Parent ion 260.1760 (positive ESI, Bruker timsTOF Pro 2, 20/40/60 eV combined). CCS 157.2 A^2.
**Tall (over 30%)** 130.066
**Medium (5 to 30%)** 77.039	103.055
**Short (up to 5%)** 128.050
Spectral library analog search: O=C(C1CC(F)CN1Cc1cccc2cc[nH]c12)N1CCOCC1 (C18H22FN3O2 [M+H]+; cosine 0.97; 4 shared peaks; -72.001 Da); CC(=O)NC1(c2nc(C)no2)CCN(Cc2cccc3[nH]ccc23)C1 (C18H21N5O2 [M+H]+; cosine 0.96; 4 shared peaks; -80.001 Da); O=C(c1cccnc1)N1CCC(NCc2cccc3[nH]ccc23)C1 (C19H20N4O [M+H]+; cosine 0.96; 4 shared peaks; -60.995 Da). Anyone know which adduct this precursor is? [M+H]+. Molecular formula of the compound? C15H21N3O. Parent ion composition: C15H22N3O+. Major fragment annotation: 130.066 C9H8N+, 77.039 C6H5+. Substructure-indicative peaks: 77.039 = phenyl. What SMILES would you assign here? CN1CCOC(CNCc2cccc3[nH]ccc23)C1.
